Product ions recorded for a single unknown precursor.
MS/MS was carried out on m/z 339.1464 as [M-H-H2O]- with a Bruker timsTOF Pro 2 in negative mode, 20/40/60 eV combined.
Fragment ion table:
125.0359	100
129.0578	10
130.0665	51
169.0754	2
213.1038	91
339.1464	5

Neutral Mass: 358.1641
Fragments: 213.1038 C13H13N2O-; 125.0359 C5H5N2O2-
Formula: C18H22N4O4
Rdbe: 10
Groups: amide, pyridine, morpholine
Smiles: CC1OCCN(C(=O)Cn2ccc(C)cc2=O)C1c1nc(C2CC2)no1
